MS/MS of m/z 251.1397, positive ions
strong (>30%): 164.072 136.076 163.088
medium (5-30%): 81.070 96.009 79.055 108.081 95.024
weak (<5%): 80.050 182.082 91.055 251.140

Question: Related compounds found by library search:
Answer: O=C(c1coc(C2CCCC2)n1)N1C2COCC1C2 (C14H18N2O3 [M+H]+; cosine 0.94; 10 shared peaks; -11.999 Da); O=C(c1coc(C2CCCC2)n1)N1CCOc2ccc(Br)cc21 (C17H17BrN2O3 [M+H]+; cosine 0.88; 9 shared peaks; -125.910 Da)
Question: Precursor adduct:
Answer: [M+H]+
Question: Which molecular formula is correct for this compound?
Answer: C13H18N2O3
Question: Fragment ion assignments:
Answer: 164.072 C9H10NO2+, 163.088 C9H11N2O+, 136.076 C8H10NO+, 108.081 C7H10N+, 96.009 C4H2NO2+
Question: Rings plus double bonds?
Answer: 6
Question: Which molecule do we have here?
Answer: 2-cyclopentyl-N-(oxolan-3-yl)-1,3-oxazole-4-carboxamide
Question: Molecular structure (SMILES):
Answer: O=C(NC1CCOC1)c1coc(C2CCCC2)n1
Question: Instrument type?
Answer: Bruker timsTOF Pro 2
Question: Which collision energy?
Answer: 40 eV
Question: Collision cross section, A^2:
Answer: 160.2
